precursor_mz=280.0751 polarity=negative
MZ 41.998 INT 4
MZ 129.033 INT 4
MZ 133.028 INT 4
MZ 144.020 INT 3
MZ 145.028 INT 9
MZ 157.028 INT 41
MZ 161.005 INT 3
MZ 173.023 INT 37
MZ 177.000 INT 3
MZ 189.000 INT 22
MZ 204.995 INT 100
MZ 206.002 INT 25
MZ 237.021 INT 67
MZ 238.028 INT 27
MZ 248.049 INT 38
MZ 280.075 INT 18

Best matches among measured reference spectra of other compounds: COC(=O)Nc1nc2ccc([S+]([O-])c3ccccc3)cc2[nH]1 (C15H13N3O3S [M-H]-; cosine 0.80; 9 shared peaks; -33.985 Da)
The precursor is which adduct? [M-H]-
Determine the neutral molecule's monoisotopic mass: 281.0834
Which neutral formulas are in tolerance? C7H15F4N3O2S (+0.9 ppm), C13H16NO4P (+2.4 ppm), C12H15N3O3S (-3.7 ppm), C12H12FN3O4 (+4.2 ppm); 16 CHNOPSFCl formulas within 5 ppm
What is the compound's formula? C12H15N3O3S
What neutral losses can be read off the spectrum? CH4O (methanol) to 248.049
Diagnostic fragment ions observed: 41.998 = cyanate
So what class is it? Benzimidazoles
Functional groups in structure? methoxy, carbamate, benzene ring, imidazole
Give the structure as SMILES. CCC[S+]([O-])c1ccc2nc(NC(=O)OC)[nH]c2c1
Compound: Ricobendazole
Instrument: Orbitrap ID-X, MSn scans merged into one pseudo-MS2
Energy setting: NCE 15/20/40/60 merged
